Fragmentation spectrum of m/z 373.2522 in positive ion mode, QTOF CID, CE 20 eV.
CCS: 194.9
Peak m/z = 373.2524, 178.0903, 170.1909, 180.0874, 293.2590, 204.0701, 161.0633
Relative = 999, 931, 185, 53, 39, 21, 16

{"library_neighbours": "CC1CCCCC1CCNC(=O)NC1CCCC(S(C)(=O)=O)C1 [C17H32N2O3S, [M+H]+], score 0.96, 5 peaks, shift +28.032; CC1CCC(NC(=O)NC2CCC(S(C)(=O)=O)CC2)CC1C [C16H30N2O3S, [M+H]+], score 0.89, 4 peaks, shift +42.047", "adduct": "[M+H]+", "neutral_mass": "372.2447", "candidate_formulas": "C19H36N2O3S (+0.7 ppm), C19H34ClFN4 (-1.8 ppm), C20H29FN6 (+3.1 ppm), C17H33FN6S (-6.0 ppm); 29 CHNOPSFCl formulas within 10 ppm", "formula": "C19H36N2O3S", "fragments": "293.2590 C18H33N2O+, 178.0903 C7H16NO2S+, 170.1909 C11H24N+", "smiles": "CC1CC(CCNC(=O)NC2CCCC(S(C)(=O)=O)C2)CC(C)(C)C1"}
